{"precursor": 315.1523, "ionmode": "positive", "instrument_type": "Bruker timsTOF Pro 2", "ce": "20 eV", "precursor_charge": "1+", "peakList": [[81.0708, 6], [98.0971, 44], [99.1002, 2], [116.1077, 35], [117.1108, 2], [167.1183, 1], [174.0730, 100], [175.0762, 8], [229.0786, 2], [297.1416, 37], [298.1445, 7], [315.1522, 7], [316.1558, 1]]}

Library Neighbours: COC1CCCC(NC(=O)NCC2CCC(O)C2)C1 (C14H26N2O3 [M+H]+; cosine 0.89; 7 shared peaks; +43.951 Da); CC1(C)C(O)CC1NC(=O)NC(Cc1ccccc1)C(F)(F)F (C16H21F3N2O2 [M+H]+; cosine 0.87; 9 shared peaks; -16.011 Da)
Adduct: [M+H]+
Candidate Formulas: C15H20F2N2O3 (+2.6 ppm), C9H23ClN6O4 (-6.1 ppm), C11H27N2O4PS (+6.7 ppm); 39 CHNOPSFCl formulas within 10 ppm
Formula: C15H20F2N2O3
Fragments: 297.1416 C15H19F2N2O2+; 174.0730 C8H10F2NO+; 98.0971 C6H12N+
Smiles: OC1CCCC1CNC(=O)NCCOc1ccc(F)cc1F
